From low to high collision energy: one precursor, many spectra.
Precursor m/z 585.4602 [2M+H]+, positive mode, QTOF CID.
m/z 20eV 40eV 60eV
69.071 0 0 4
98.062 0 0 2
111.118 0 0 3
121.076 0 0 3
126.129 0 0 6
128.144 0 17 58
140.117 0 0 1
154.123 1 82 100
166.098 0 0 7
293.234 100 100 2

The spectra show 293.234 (C16H29N4O+) as the strongest signal at low energy, with 154.123 (C9H16NO+) taking its place at high energy.
Formula: C16H28N4O
Smiles: Cc1[nH]ncc1CCCNC(=O)N1CC(C)CCCC1C
Name: 2,6-dimethyl-N-[3-(5-methyl-1H-pyrazol-4-yl)propyl]azepane-1-carboxamide
